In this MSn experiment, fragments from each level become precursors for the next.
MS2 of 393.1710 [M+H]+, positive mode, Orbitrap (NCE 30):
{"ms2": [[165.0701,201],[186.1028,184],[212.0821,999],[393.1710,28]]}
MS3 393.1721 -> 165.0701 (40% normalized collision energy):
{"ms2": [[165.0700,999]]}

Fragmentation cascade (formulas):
C25H21N4O+ -(C12H12N4O)-> C13H9+
formula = C25H20N4O
class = Benzenoids / Fluorenes
name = TrkA-IN-1
smiles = c1ccc2c(c1)C(NC(=O)Nc1cnc(C)nc1-c1ccccc1)c1ccccc1-2
